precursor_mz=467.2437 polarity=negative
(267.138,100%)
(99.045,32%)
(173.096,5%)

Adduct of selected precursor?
[M-H]-
Q: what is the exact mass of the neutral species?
468.2512
Which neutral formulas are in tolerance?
C28H36O6 (-0.5 ppm), C24H33ClN8 (-1.5 ppm), C29H37FO2S (+2.4 ppm), C23H37ClF4N2O (-4.4 ppm), C26H41FO2S2 (-4.8 ppm); 67 CHNOPSFCl formulas within 5 ppm
Give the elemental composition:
C28H36O6
Top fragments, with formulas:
267.138 C18H19O2-; 173.096 C12H13O-; 99.045 C5H7O2-
Predicted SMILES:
CCC(C)(Oc1ccc(C2(c3ccc(OC(C)(CC)C(=O)O)cc3)CCCCC2)cc1)C(=O)O
Give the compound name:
clinofibrate
MS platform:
Orbitrap ID-X
Which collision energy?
NCE 60%
